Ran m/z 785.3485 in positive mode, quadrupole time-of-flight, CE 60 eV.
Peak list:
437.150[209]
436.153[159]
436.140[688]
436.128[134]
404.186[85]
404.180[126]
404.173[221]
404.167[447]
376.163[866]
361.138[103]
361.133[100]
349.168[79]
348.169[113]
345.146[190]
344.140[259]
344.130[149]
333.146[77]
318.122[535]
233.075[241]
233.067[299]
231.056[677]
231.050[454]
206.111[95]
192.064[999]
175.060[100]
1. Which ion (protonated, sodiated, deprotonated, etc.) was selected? [2M+Na]+
2. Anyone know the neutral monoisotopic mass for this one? 381.1801
3. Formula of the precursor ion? C40H46N10NaO6+
4. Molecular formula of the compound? C20H23N5O3
5. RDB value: 12
6. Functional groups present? amide; methoxy; benzene ring; pyridine; pyrrolidine
7. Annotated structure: COCC1CC(OC)CN1C(=O)c1nnn(-c2cccc3cccnc23)c1C
